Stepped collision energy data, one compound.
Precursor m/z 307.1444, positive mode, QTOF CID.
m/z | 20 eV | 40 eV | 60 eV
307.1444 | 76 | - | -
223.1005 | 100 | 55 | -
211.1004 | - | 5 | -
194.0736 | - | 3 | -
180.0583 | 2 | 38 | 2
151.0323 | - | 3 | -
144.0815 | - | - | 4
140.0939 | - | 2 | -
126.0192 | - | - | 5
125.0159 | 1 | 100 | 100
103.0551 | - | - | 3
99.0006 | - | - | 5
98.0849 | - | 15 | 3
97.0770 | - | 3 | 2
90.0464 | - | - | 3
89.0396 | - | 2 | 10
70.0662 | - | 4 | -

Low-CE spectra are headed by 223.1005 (C12H16ClN2+); high-CE spectra are headed by 125.0159 (C7H6Cl+).
Which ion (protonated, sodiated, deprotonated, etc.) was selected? [M+H]+. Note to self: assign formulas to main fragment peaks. 223.1005 C12H16ClN2+, 180.0583 C10H11ClN+, 125.0159 C7H6Cl+, 98.0849 C5H10N2+. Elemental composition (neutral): C14H19ClN6. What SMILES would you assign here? Cn1nnc(CN2CCN(Cc3cccc(Cl)c3)CC2)n1. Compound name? 1-[(3-chlorophenyl)methyl]-4-[(2-methyl-2H-1,2,3,4-tetrazol-5-yl)methyl]piperazine.
